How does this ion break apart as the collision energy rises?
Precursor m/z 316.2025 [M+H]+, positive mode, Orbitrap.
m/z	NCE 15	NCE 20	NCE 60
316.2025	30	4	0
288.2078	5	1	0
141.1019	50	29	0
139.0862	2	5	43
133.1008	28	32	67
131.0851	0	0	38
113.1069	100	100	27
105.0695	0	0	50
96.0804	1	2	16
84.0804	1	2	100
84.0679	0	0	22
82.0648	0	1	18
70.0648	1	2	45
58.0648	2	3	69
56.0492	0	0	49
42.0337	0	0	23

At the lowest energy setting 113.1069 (C6H13N2+) is the base peak; at the highest, 84.0804 (C5H10N+) is.
Key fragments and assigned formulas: 141.1019 C7H13N2O+; 139.0862 C7H11N2O+; 133.1008 C10H13+; 131.0851 C10H11+; 113.1069 C6H13N2+; 105.0695 C8H9+; 96.0804 C6H10N+; 84.0804 C5H10N+. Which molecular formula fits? C18H25N3O2. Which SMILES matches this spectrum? Cc1cccc(C)c1CCNC(=O)N1CCN(C2CC2)C(=O)C1.
